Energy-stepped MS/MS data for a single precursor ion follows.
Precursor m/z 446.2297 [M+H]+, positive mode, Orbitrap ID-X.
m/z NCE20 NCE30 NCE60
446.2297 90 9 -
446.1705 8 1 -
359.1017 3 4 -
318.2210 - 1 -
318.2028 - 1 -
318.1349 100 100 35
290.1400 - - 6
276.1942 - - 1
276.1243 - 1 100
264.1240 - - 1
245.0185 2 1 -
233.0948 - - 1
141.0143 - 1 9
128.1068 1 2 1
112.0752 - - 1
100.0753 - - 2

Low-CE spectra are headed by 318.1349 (C18H16N5O+); high-CE spectra are headed by 276.1243 (C16H14N5+).
Fragments	318.1349 C18H16N5O+; 276.1243 C16H14N5+
Formula	C24H27N7O2
Smiles	Cc1ccc(C)c(-c2cc3c4nnc(CCC(=O)N5CCC(C(N)=O)CC5)n4ccn3n2)c1
